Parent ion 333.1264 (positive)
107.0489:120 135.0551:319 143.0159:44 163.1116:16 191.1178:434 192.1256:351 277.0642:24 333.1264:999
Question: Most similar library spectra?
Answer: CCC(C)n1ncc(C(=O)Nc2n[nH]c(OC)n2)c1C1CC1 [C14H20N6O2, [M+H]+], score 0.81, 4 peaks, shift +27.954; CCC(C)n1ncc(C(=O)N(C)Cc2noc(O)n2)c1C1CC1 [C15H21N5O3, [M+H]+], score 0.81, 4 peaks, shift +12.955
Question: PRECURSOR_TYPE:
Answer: [M+H]+
Question: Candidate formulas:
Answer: C16H22ClFO4 (+0.2 ppm), C17H20N2O3S (-1.0 ppm), C12H27Cl2N2O2P (+1.2 ppm); 37 CHNOPSFCl formulas within 5 ppm
Question: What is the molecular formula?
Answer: C17H20N2O3S
Question: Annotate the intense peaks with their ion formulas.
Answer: 192.1256 C11H16N2O+, 191.1178 C11H15N2O+, 143.0159 C6H7O2S+, 135.0551 C7H7N2O+, 107.0489 C7H7O+
Question: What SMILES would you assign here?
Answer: CCCCOc1ccc(C=NNS(=O)(=O)c2ccccc2)cc1
Question: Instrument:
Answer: Orbitrap ID-X
Question: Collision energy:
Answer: NCE 20
